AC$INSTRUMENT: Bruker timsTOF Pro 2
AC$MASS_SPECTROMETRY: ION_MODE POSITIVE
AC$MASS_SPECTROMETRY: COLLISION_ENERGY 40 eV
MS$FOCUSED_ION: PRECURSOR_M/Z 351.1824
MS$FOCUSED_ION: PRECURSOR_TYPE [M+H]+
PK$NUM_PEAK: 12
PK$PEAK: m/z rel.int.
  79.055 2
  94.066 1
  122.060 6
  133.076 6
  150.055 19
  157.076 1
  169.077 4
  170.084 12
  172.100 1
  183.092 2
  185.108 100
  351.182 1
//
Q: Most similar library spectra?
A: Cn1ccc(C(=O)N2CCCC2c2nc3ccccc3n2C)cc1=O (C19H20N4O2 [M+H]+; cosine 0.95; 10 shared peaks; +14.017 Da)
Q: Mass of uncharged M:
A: 350.1743
Q: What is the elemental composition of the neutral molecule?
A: C20H22N4O2
Q: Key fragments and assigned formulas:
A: 185.108 C12H13N2+, 170.084 C11H10N2+, 169.077 C11H9N2+, 150.055 C8H8NO2+, 133.076 C8H9N2+, 122.060 C7H8NO+
Q: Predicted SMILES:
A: CCc1cc(C(=O)N2CCCC2c2nc3ccccc3n2C)cc(=O)[nH]1
